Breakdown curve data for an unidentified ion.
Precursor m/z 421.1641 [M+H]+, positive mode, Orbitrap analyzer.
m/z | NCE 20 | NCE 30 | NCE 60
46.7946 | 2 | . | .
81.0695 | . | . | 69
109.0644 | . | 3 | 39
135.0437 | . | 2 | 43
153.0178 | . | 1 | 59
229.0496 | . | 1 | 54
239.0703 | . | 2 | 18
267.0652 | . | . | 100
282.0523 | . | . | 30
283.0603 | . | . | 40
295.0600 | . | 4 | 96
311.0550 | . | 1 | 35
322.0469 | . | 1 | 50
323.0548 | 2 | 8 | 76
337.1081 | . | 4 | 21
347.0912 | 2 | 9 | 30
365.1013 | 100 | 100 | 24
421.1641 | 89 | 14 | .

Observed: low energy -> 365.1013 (C21H17O6+) base peak; high energy -> 267.0652 (C16H11O4+) base peak.
Fragments: 365.1013 C21H17O6+, 347.0912 C21H15O5+, 337.1081 C20H17O5+, 323.0548 C18H11O6+, 322.0469 C18H10O6+, 311.0550 C17H11O6+, 295.0600 C17H11O5+, 283.0603 C16H11O5+
Formula: C25H24O6
Class: Flavonoids
Name: Kuwanon A
Smiles: CC(C)=CCc1c(-c2ccc(O)c3c2OC(C)(C)C=C3)oc2cc(O)cc(O)c2c1=O
Main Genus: Morus
